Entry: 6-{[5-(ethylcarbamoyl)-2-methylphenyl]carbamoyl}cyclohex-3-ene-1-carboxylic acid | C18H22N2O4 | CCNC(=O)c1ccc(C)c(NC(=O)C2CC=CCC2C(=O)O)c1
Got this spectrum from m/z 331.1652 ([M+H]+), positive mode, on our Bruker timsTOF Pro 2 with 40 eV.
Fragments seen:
Large [above 30% of base peak]	205.0982, 160.0405, 240.1026, 134.0607, 162.0923, 117.0340, 108.0815, 177.1030
Collision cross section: 182.5
